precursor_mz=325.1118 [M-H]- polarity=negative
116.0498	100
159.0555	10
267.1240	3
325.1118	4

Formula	C17H18N4OS
Fragments	159.0555 C9H7N2O-, 116.0498 C8H6N-
Smiles	O=C(NC1CCN(c2nccs2)CC1)c1ccc2cc[nH]c2c1
Instrument	Orbitrap ID-X
Collision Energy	NCE 60
